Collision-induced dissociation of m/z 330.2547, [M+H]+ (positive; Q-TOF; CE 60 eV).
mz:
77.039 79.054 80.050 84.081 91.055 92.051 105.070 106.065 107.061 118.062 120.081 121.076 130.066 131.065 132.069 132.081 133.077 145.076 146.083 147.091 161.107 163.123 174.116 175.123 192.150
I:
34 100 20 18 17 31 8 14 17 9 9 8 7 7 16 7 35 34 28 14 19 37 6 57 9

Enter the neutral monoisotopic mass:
329.2467
Formulas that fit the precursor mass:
C17H32FN3O2 (-1.3 ppm), C20H31N3O (+2.2 ppm), C15H31F4N3 (+6.1 ppm); 8 CHNOPSFCl formulas within 10 ppm
Formula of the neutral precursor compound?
C20H31N3O
Identify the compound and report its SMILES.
COC1CC2CC(NCc3ccc(N4CCCCC4)nc3)CC2C1
